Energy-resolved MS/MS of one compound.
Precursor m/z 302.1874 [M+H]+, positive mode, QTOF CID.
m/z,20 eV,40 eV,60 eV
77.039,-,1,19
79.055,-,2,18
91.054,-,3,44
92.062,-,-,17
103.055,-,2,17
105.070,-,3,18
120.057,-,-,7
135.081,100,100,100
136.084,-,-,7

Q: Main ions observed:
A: 135.081 C9H11O+, 105.070 C8H9+, 103.055 C8H7+, 91.054 C7H7+, 79.055 C6H7+, 77.039 C6H5+
Q: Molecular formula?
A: C17H23N3O2
Q: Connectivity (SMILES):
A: COc1ccc(CN2CCC(c3nc(C)no3)CC2)c(C)c1
